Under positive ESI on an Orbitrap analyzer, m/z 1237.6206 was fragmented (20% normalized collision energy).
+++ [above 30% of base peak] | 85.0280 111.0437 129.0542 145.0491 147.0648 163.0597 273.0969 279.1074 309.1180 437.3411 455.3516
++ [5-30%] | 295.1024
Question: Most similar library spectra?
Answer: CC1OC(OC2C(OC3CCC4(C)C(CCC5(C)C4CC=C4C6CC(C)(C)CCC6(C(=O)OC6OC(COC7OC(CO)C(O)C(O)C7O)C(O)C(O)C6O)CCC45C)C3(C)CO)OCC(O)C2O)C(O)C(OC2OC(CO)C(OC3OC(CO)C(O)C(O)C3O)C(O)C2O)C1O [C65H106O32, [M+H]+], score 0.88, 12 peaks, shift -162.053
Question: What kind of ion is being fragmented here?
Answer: [M+H]+
Question: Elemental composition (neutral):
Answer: C59H96O27
Question: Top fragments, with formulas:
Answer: 309.1180 C12H21O9+; 279.1074 C11H19O8+; 273.0969 C12H17O7+; 163.0597 C6H11O5+; 147.0648 C6H11O4+; 145.0491 C6H9O4+; 129.0542 C6H9O3+; 85.0280 C4H5O2+
Question: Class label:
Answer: Lipids and lipid-like molecules / Prenol lipids
Question: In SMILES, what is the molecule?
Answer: CC1OC(OC2C(OC3CCC4(C)C(CCC5(C)C4CC=C4C6CC(C)(C)CCC6(C(=O)OC6OC(COC7OC(CO)C(O)C(O)C7O)C(O)C(O)C6O)CCC45C)C3(C)CO)OCC(O)C2O)C(O)C(OC2OC(CO)C(O)C(O)C2O)C1O
Question: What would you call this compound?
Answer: Macranthoidin A
